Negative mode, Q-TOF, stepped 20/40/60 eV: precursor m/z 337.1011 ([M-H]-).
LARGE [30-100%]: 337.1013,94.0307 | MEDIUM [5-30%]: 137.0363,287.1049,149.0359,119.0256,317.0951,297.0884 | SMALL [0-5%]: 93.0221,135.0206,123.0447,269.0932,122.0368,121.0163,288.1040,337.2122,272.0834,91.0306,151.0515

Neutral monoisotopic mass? 338.1078. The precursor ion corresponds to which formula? C16H15F2N2O4-. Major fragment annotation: 317.0951 C16H14FN2O4-; 297.0884 C16H13N2O4-; 287.1049 C15H15N2O4-; 149.0359 C7H5N2O2-; 119.0256 C6H3N2O-. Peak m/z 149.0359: C7H5N2O2-. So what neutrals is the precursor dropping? FH (hydrogen fluoride) to 317.0951. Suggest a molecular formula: C16H16F2N2O4. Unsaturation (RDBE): 9. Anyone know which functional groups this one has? amide, methoxy, benzene ring, pyridine. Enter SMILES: c1(OC)cc(CCNC(=O)c2ccc(=O)[nH]c2)ccc1OC(F)F.
